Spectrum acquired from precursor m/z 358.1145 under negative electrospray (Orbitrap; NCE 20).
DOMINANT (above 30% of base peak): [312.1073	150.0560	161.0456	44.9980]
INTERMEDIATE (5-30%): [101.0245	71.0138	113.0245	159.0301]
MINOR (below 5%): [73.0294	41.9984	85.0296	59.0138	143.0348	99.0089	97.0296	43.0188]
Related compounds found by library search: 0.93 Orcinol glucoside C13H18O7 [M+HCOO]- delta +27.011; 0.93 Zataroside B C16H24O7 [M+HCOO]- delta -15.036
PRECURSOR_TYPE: [M+HCOO]-
Candidate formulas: C10H24ClN5S2 (+0.4 ppm), C14H19NO7 (+0.5 ppm), C10H16ClN9O (-1.1 ppm), C8H20FN7OS2 (+2.6 ppm), C11H20FNO8 (-3.2 ppm); 19 CHNOPSFCl formulas within 5 ppm
Provide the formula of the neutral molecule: C14H19NO7
Which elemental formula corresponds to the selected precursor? C15H20NO9-
Peak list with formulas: 161.0456 C6H9O5-, 150.0560 C8H8NO2-, 101.0245 C4H5O3-, 71.0138 C3H3O2-, 44.9980 CHO2-
Which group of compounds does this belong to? Lipids and lipid-like molecules > Fatty Acyls > Fatty acyl glycosides
Annotated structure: NC(=O)C(OC1OC(CO)C(O)C(O)C1O)c1ccccc1
What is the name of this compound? (2R)-2-phenyl-2-[(2S,3R,4S,5S,6R)-3,4,5-trihydroxy-6-(hydroxymethyl)oxan-2-yl]oxyacetamide
